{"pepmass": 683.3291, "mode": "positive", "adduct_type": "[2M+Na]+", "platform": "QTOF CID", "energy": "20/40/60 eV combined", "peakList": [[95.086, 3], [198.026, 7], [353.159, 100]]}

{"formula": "C17H22N4O3", "rdbe": "9", "smiles": "O=C(c1cc(Cn2cccn2)on1)N1CCOCC1CC1CCC1"}
